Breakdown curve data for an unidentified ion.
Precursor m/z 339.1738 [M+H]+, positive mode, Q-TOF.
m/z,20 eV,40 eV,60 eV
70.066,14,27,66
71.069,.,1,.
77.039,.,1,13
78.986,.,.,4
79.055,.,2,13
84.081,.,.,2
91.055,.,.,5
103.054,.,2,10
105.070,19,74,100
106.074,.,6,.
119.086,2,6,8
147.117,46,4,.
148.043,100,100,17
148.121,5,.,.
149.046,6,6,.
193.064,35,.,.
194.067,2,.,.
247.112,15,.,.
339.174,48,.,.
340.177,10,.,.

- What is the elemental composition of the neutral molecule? C17H26N2O3S
- 2D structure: Cc1ccc(C(C)(C)CNC(=O)C2CCCN2S(C)(=O)=O)cc1
- Proper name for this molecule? 1-methanesulfonyl-N-[2-methyl-2-(4-methylphenyl)propyl]pyrrolidine-2-carboxamide
